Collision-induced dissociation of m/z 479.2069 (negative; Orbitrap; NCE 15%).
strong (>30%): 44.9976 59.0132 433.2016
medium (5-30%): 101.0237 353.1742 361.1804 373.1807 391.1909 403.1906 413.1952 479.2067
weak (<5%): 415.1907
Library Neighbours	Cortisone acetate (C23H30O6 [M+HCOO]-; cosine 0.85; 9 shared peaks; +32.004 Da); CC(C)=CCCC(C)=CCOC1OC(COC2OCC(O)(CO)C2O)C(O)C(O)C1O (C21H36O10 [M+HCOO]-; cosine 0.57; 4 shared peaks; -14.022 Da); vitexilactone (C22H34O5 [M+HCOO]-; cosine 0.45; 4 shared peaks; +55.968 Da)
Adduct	[M+HCOO]-
Candidate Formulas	C19H31F5O5 (-1.1 ppm), C20H35O8P (+4.0 ppm), C24H31FO6 (-4.1 ppm), C15H33F2N4O6P (-4.3 ppm), C13H36ClN8O2PS (-4.9 ppm); 75 CHNOPSFCl formulas within 5 ppm
Formula	C24H31FO6
Diagnostic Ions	59.0132 = acetate or sugar cross-ring ion
Groups	ester, ketone, alcohol, steroid-type tetracycle
Name	Dexamethasone acetate
Smiles	C12=CC(=O)C=CC1(C)C1(F)C(O)CC3(C)C(CC(C)C3(O)C(=O)COC(C)=O)C1CC2
